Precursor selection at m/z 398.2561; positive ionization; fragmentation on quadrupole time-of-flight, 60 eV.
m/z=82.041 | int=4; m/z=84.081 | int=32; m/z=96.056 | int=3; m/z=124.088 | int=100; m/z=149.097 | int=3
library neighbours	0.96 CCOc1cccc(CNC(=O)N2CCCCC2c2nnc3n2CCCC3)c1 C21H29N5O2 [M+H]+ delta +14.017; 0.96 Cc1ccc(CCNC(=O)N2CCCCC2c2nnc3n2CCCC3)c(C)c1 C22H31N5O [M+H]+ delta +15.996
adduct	[M+H]+
neutral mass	397.2478
formula	C22H31N5O2
precursor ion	C22H32N5O2+
fragments	124.088 C6H10N3+, 84.081 C5H10N+, 82.041 C3H4N3+
diagnostic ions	84.081 = tetrahydropyridinium (piperidine type)
smiles	c1c(C)ccc(OC)c1CCNC(=O)N1CCCCC1c1nnc2n1CCCC2
